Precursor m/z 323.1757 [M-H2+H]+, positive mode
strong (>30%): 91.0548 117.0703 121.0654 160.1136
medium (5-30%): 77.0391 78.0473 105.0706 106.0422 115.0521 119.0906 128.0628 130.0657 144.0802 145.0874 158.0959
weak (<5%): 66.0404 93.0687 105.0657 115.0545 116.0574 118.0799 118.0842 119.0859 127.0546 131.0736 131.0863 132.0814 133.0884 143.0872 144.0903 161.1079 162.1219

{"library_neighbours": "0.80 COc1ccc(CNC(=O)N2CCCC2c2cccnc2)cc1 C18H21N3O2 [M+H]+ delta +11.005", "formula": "C20H24N2O2", "smiles": "COc1ccc(CNC(=O)C(C)N2CCc3ccccc3C2)cc1", "instrument": "Bruker timsTOF Pro 2", "collision_energy": "60 eV", "ccs": "182.4"}
